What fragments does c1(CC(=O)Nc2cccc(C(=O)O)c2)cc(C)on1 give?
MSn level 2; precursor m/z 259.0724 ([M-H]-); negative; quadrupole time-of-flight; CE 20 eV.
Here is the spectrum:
<mzs>78.036 92.050 95.024 96.046 118.029 143.064 159.056 173.074 200.060 215.085 259.072</mzs>
<intensities>4.1 2.8 4.2 100.0 9.5 2.6 2.9 6.4 4.1 4.0 30.7</intensities>
<annotation>"C5H4N-" "C6H6N-" "C4H3N2O-" "C5H6NO-" "C7H4NO-" "" "" "C10H9N2O-" "C11H8N2O2-" "C12H11N2O2-" ""</annotation>
